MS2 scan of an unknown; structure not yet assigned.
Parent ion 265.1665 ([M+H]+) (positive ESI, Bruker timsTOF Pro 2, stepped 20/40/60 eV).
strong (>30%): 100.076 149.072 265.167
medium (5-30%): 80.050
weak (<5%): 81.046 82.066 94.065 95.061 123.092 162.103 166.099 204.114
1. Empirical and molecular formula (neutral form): C13H20N4O2
2. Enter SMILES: Cn1nc(C(=O)NCC2CNCCO2)cc1C1CC1
